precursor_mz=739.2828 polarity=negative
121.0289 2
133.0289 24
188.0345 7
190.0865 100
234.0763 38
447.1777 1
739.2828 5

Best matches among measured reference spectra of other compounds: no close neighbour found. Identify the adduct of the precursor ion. [M-H]-. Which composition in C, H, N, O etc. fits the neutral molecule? C37H48N4O8S2. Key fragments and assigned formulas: 190.0865 C11H12NO2-; 133.0289 C8H5O2-. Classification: Amino acids, peptides, and analogues. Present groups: carboxylic acid; amide; phenol; aniline nitrogen; sulfonamide; thioether; benzene ring. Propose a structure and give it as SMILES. CCCCC1(CCCC)CN(c2ccccc2)c2cc(SC)c(OCC(=O)NC(C(=O)NC(CC)C(=O)O)c3ccc(O)cc3)cc2S(=O)(=O)N1. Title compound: Odevixibat. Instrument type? Orbitrap ID-X. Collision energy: NCE 20.
